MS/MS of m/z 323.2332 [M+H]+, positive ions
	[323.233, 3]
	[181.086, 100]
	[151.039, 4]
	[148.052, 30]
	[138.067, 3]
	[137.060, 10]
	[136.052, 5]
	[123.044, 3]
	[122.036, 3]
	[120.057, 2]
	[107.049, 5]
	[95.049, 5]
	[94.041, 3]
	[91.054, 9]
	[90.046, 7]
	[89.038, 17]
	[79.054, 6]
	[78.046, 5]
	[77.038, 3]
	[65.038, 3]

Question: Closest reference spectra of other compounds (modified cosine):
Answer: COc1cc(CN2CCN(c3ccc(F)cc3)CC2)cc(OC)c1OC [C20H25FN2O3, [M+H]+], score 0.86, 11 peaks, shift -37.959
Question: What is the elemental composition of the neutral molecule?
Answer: C18H30N2O3
Question: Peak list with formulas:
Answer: 181.086 C10H13O3+, 148.052 C9H8O2+, 137.060 C8H9O2+, 91.054 C7H7+, 89.038 C7H5+
Question: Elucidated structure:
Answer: CCC(C)N1CCN(Cc2cc(OC)c(OC)c(OC)c2)CC1
Question: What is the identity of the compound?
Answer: 1-(butan-2-yl)-4-(3,4,5-trimethoxybenzyl)piperazine
Question: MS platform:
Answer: Orbitrap ID-X, MSn scans merged into one pseudo-MS2
Question: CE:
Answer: NCE 15/20/30/40/60 merged
